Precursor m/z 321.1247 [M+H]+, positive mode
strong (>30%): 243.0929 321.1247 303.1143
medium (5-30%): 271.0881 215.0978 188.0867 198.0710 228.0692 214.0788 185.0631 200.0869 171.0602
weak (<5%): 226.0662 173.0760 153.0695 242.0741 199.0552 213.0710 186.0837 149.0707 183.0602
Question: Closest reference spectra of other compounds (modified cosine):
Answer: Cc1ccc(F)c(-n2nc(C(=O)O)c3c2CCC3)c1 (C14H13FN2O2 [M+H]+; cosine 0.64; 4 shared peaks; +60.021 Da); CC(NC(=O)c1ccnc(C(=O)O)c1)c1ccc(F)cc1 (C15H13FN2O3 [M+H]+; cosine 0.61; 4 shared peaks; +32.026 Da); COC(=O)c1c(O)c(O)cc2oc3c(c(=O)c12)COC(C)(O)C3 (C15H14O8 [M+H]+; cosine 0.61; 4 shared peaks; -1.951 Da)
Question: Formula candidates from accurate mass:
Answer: C16H17FN2O4 (+0.6 ppm), C13H22Cl2N4O (+1.1 ppm), C18H21ClO3 (-1.6 ppm), C12H22ClN4O2P (+1.7 ppm), C11H17F5N2O3 (+4.7 ppm); 30 CHNOPSFCl formulas within 5 ppm
Question: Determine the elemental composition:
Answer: C16H17FN2O4
Question: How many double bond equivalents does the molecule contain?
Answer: 9
Question: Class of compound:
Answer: Halobenzenes
Question: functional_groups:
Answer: ester; alcohol; methoxy; benzene ring; pyrazole; aryl fluoride
Question: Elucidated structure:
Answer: COC(=O)C1C(c2cccc(F)c2)c2c([nH][nH]c2=O)CC1(C)O
Question: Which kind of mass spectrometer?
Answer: Orbitrap ID-X
Question: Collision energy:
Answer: merged NCE 20/30/60
